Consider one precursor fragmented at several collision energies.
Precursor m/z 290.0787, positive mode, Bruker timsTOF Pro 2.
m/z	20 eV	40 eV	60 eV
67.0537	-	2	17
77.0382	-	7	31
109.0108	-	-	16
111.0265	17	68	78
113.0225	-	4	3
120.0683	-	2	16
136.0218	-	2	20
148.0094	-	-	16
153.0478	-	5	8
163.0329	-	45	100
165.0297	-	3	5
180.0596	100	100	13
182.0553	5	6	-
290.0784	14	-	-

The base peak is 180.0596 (C8H10N3S+) when the collision energy is low and 163.0329 (C8H7N2S+) when it is high.
ADDUCT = [M+H]+
FRAGMENTS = 180.0596 C8H10N3S+, 163.0329 C8H7N2S+, 148.0094 C7H4N2S+, 111.0265 C6H7S+, 109.0108 C6H5S+
FORMULA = C14H15N3S2
SMILES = Cc1sc2ncnc(NC(C)c3cccs3)c2c1C
